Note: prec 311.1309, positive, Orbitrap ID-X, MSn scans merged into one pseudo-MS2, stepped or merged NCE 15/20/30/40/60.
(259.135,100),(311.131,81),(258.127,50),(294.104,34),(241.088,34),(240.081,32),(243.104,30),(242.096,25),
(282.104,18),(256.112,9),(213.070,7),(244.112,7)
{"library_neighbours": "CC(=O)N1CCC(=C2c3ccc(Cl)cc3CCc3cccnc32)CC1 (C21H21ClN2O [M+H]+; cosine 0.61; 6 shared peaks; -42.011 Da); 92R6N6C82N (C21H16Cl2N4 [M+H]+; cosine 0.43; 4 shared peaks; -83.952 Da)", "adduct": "[M+H]+", "candidate_formulas": "C19H19ClN2 (-0.2 ppm), C17H15FN4O (+2.0 ppm), C13H23FO5S (-4.5 ppm), C9H19F5N4S (-4.6 ppm); 19 CHNOPSFCl formulas within 5 ppm", "formula": "C19H19ClN2", "precursor_ion": "C19H20ClN2+", "class": "Organoheterocyclic compounds > Benzocycloheptapyridines", "smiles": "c12ncccc1CCc1cc(Cl)ccc1C2=C1CCNCC1", "name": "Desloratadine"}
